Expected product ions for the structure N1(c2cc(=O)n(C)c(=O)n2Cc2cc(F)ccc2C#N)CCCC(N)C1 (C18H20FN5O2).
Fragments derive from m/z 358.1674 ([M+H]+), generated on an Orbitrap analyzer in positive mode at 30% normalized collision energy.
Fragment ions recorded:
341.141   100 [C18H18FN4O2+]
207.100   40 [C10H13N3O2+]
84.081   36 [C5H10N+]
284.119   31 [C16H15FN3O+]
152.051   27
358.167   19 [C18H21FN5O2+]
134.040   18 [C8H5FN+]
151.087   14
